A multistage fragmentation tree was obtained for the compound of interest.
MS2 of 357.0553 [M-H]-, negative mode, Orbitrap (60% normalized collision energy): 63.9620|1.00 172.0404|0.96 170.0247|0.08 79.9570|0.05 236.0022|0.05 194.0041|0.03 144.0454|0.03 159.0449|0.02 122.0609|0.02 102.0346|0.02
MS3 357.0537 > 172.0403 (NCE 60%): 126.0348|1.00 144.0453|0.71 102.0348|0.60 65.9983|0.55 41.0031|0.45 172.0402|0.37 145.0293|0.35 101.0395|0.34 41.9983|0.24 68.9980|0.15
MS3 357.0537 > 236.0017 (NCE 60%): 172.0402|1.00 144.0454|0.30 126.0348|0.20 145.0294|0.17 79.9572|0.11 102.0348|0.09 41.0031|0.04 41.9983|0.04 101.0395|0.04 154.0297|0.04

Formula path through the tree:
C17H13N2O5S- -(C7H7NO)-> C10H6NO4S-
- Formula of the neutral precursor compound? C17H14N2O5S
- Library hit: Calmagite
- Structure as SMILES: Cc1ccc(O)c(N=Nc2c(O)cc(S(=O)(=O)O)c3ccccc23)c1
